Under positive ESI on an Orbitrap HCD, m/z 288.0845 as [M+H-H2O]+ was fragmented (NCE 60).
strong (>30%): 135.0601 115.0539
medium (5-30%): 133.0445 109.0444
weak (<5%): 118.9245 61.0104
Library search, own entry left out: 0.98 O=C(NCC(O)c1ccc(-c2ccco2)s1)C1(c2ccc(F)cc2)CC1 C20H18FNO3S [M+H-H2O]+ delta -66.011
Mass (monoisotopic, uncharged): 305.0886
Which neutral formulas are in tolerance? C9H19ClF2N3O2P (+2.1 ppm), C9H13F2N7OS (+2.5 ppm), C16H16FNO2S (-2.6 ppm), C11H19N3O3S2 (+3.3 ppm), C9H16FN7S2 (-4.8 ppm); 24 CHNOPSFCl formulas within 5 ppm
Deduce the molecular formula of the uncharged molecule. C16H16FNO2S
Proposed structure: O=C(NCC(O)c1cccs1)C1(c2ccc(F)cc2)CC1
